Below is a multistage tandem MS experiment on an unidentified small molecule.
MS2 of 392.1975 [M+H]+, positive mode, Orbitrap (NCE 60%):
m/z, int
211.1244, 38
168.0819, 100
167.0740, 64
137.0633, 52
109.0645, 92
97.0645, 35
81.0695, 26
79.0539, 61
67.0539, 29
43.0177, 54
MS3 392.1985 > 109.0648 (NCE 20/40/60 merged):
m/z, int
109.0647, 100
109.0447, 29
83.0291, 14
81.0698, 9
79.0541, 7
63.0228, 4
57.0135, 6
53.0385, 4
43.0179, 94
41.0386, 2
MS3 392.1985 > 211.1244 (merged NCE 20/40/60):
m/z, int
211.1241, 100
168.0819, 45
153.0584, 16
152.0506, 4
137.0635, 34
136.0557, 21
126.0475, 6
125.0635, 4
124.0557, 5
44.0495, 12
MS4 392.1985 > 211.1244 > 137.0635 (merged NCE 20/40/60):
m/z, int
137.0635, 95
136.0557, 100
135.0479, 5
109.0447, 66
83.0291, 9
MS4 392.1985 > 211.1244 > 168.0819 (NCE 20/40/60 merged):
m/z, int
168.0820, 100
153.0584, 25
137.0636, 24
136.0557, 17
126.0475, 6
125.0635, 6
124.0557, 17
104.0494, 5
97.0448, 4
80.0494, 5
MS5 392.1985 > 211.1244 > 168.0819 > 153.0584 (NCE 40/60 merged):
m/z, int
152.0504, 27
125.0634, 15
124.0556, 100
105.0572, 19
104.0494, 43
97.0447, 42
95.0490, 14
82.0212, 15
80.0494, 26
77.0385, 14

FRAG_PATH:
C20H27FN3O4+ -(C13H18FN3O3)-> C7H9O+
C20H27FN3O4+ -(C9H11NO3)-> C11H16FN2O+ -(C3H8NO)-> C8H8FN+
C20H27FN3O4+ -(C9H11NO3)-> C11H16FN2O+ -(C2H5N)-> C9H11FNO+ -(CH3)-> C8H8FNO+
Question: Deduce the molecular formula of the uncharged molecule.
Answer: C20H26FN3O4
Question: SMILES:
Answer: COCC(NC(=O)N1CCN(c2ccc(F)c(OC)c2)CC1)c1ccc(C)o1
